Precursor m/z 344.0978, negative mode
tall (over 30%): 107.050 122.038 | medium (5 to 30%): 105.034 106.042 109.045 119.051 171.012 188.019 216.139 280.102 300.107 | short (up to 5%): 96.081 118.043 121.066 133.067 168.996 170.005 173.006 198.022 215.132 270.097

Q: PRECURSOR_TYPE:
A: [M-H]-
Q: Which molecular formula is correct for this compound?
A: C15H20FNO5S
Q: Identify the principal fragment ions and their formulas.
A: 300.107 C14H19FNO3S-; 171.012 C7H7O3S-; 107.050 C7H7O-; 106.042 C7H6O-; 105.034 C7H5O-
Q: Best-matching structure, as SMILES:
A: Cc1cc(C(=O)O)c(F)c(S(=O)(=O)N2CC(C)C(C)(CO)C2)c1
Q: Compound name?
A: 2-fluoro-3-{[3-(hydroxymethyl)-3,4-dimethylpyrrolidin-1-yl]sulfonyl}-5-methylbenzoic acid
Q: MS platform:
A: Bruker timsTOF Pro 2
Q: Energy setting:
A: 40 eV
Q: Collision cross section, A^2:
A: 173.8
